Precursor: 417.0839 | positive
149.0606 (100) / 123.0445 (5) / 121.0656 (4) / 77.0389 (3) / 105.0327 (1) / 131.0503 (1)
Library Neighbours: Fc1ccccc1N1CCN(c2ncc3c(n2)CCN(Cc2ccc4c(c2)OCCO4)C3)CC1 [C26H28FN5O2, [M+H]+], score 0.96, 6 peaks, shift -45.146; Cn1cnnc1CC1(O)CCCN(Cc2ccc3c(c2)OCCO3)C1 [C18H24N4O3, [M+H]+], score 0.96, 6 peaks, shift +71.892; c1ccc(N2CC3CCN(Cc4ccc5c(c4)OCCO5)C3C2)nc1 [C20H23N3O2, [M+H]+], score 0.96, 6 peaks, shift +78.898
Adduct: [M+H]+
Formula: C18H16ClF3N2O4
Smiles: CN(Cc1ccc2c(c1)OCCO2)C(=O)Cn1cc(C(F)(F)F)cc(Cl)c1=O
Instrument: Bruker timsTOF Pro 2
Collision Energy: 20/40/60 eV combined
Ccs: 180.9
